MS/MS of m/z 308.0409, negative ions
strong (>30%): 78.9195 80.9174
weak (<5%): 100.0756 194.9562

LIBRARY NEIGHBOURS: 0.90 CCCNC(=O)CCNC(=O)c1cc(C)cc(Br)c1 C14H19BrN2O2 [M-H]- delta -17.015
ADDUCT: [M-H]-
FORMULA: C13H16BrN3O
RDBE: 7
SMILES: CNC(=O)C(C)(C)CNc1ccc(Br)cc1C#N
INSTRUMENT: Bruker timsTOF Pro 2
COLLISION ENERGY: 60 eV
CCS: 163.2
